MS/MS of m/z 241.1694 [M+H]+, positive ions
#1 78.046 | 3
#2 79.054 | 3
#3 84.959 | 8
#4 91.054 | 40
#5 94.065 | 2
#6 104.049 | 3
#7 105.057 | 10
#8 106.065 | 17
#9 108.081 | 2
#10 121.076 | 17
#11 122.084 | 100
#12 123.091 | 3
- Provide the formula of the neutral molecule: C16H20N2
- Motif-indicating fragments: 91.054 = benzyl/tropylium
- Tentative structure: Cc1ccc(NCCCc2ccccc2)c(N)c1
- Molecule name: JSH-23
- MS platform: Orbitrap ID-X
- Energy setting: 60% (normalized)
